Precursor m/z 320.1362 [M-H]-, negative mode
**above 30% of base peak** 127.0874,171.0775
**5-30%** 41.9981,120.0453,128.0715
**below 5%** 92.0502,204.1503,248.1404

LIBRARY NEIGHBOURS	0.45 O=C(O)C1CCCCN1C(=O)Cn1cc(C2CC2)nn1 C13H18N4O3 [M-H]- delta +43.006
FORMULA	C14H19N5O4
FRAGMENTS	171.0775 C7H11N2O3-; 128.0715 C6H10NO2-; 127.0874 C6H11N2O-; 120.0453 C7H6NO-; 41.9981 CNO-
SMILES	O=C(O)C(N)CCCCNC(=O)OCc1ccccc1N=[N+]=[N-]
INSTRUMENT	Orbitrap ID-X
COLLISION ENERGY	NCE 20
